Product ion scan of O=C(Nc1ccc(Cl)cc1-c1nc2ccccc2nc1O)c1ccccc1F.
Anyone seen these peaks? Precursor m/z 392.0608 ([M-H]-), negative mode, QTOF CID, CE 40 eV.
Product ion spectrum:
m/z 133.0381;4  138.0362;56[C7H5FNO-]  139.0188;8  252.0329;100[C14H7ClN3-]  326.0453;4  326.0541;5  346.0605;3  374.0504;7[C21H10ClFN3O-]  392.0593;29[C21H12ClFN3O2-].
